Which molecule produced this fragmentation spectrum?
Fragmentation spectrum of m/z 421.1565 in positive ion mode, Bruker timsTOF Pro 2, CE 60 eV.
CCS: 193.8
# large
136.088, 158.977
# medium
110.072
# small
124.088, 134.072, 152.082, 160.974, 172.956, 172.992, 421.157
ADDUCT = [M+H]+
FORMULA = C21H26Cl2N4O
RDBE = 10
GROUPS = amide; benzene ring; aryl chloride
SMILES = Cc1nnc2n1CC(C(=O)NCC1(c3ccc(Cl)cc3Cl)CCCCC1)CC2
